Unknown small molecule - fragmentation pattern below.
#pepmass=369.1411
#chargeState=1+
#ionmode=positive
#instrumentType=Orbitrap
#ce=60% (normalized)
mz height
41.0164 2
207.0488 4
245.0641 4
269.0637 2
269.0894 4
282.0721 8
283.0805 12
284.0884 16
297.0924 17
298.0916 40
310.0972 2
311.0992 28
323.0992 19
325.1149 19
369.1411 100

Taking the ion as [M+H]+, the neutral mass is 369.1411 - 1.0073 = 368.1338 Da.
Exam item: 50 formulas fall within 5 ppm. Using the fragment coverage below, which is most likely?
C21H18F2N2O2 +0.5 ppm, 84%
C11H16F4N8O2 +1.6 ppm, 84%
C15H20N4O7 +1.7 ppm, 86%
C13H22F2N4O4S +2.3 ppm, 86%
C21H18F2N2O2 or C15H20N4O7? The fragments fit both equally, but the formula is C21H18F2N2O2 (+0.5 ppm, RDBE 13).
Candidate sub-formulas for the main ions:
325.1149 C19H15F2N2O+, loss of C2H4O
323.0992 C19H13F2N2O+, loss of C2H6O
311.0992 C18H13F2N2O+, loss of C3H6O
298.0916 C17H12F2N2O+, loss of C4H7O
284.0884 C17H12F2NO+, loss of C4H7NO
283.0805 C17H11F2NO+, loss of C4H8NO
282.0721 C17H10F2NO+, loss of morpholine (C4H9NO)
269.0894 C16H11F2N2+, loss of C5H8O2
245.0641 C17H8FN+, loss of C4H11FNO2
Bond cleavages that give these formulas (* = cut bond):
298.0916 *N(*)c1ccc(-c2ccncc2-c2cc(F)c(O)c(F)c2)cc1
284.0884 *c1ccc(-c2ccncc2-c2cc(F)c(O)c(F)c2)cc1
283.0805 *c1ccc(-c2ccncc2-c2cc(F)c(O)c(F)c2)cc1
282.0721 *c1ccc(-c2ccncc2-c2cc(F)c(O)c(F)c2)cc1
Solution: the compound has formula C21H18F2N2O2 and SMILES Oc1c(F)cc(-c2cnccc2-c2ccc(N3CCOCC3)cc2)cc1F.
